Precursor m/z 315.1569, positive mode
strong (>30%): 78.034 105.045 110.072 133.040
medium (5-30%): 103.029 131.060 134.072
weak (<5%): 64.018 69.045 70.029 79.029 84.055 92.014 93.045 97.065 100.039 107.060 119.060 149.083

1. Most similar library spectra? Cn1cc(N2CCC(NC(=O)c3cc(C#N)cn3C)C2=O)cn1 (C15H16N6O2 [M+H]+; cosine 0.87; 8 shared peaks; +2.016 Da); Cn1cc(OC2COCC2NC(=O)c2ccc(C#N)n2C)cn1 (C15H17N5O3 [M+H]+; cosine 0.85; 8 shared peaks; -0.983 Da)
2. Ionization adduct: [M+H]+
3. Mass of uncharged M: 314.1491
4. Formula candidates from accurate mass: C10H21F3N6S (-1.4 ppm), C15H18N6O2 (+1.6 ppm), C12H22N6O2S (-9.1 ppm); 39 CHNOPSFCl formulas within 10 ppm
5. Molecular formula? C15H18N6O2
6. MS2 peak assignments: 134.072 C7H8N3+; 133.040 C7H5N2O+; 110.072 C5H8N3+; 105.045 C6H5N2+; 78.034 C5H4N+
7. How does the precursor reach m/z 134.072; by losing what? C8H11N3O2
8. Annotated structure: COC1CC(c2nc(C)n[nH]2)N(C(=O)c2cc(C#N)cn2C)C1
9. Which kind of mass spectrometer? Bruker timsTOF Pro 2
10. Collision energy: 60 eV
11. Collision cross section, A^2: 181.0
